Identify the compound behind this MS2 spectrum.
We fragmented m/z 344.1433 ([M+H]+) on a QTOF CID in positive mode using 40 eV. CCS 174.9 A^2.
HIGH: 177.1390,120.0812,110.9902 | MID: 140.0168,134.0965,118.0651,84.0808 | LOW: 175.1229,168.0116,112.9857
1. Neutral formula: C18H21N3O2S
2. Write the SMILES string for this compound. CC1CN(C(=O)CNC(=O)c2cccs2)CCN1c1ccccc1
3. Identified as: N-[2-(3-methyl-4-phenylpiperazin-1-yl)-2-oxoethyl]thiophene-2-carboxamide
